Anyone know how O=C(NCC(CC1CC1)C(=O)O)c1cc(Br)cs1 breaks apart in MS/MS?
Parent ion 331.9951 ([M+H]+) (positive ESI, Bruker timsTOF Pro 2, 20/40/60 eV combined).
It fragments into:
79.055 7 C6H7+
81.071 13 C6H9+
81.988 4 C4H2S+
109.065 15 C7H9O+
116.934 4
127.076 2 C7H11O2+
160.906 8 C4H2BrS+
188.901 100 C5H2BrOS+
205.927 23 C5H5BrNOS+
217.927 3 C6H5BrNOS+
285.990 9 C11H13BrNOS+
313.984 15 C12H13BrNO2S+
Collision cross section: 166.4
